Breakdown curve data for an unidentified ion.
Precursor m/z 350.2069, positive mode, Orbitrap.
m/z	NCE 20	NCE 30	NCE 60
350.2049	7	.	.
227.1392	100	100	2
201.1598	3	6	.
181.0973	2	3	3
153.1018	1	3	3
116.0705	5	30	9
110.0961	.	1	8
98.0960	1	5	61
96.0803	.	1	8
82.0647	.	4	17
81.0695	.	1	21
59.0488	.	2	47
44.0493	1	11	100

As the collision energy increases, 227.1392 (C11H19N2O3+) gives way to 44.0493 (C2H6N+) as the dominant ion.
Adduct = [M+H]+
Formula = C18H27N3O4
Smiles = CCOCC(=O)NCC1CCN(C(=O)Nc2ccccc2OC)CC1
